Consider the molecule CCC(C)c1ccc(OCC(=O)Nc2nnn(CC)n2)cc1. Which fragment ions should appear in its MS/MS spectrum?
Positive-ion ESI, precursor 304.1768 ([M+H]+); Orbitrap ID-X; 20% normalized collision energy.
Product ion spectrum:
(304.177,67), (286.166,41), (276.182,10), (258.160,3), (248.114,70), (230.104,17), (220.119,8), (190.123,2), (163.112,100), (155.080,5), (154.072,58), (126.077,7), (126.041,6), (121.065,2), (114.077,29), (107.049,28), (57.070,4)
